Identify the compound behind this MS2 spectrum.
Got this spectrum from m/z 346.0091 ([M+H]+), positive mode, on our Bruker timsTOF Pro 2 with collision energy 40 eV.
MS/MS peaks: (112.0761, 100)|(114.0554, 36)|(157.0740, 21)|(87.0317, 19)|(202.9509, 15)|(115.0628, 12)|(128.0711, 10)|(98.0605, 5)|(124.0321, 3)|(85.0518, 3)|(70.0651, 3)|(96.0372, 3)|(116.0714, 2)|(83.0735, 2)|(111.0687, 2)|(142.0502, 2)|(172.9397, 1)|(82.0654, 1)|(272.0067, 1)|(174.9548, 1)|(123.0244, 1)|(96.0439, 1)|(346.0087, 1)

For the [M+H]+ case the neutral comes to 346.0091 - 1.0073 = 345.0018 Da.
The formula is C13H13BrFNO4 (+1.8 ppm, RDBE 7).
Sub-formulas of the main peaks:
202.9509 C7H5BrFO+, loss of C6H9NO3
157.0740 C7H11NO3+, loss of C6H3BrFO
114.0554 C5H8NO2+, loss of C8H6BrFO2
112.0761 C6H10NO+, loss of C7H4BrFO3
87.0317 C3H5NO2+, loss of C10H9BrFO2
The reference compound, O=C(O)C1CCN(C(=O)COc2ccc(Br)cc2F)C1, has the formula C13H13BrFNO4.
